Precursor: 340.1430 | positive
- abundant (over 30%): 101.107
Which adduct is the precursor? [M+H]+
Give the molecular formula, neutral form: C14H21N5O3S
Assigned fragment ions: 101.107 C5H13N2+
Inferred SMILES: CN1CCN(C(=O)Nc2ccc3c(c2)N(C)S(=O)(=O)N3C)CC1
Instrument: Orbitrap ID-X
Which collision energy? 15% (normalized)
